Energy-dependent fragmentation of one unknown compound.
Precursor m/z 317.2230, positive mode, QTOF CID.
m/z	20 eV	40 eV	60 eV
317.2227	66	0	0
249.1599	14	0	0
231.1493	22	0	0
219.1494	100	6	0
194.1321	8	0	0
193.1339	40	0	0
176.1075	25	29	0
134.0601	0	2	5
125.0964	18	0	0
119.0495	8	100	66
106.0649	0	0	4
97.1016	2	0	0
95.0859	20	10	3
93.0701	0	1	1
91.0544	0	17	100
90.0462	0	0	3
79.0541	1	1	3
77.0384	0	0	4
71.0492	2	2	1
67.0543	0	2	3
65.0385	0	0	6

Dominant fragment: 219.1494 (C13H19N2O+) at low energy, 91.0544 (C7H7+) at high energy.
{"adduct": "[M+H]+", "fragments": "249.1599 C14H21N2O2+, 231.1493 C14H19N2O+, 219.1494 C13H19N2O+, 193.1339 C11H17N2O+, 176.1075 C11H14NO+, 125.0964 C8H13O+, 119.0495 C8H7O+, 95.0859 C7H11+", "formula": "C19H28N2O2", "smiles": "CCCNC(=O)c1cccc(CNC2CCOC3(CCC3)C2)c1"}
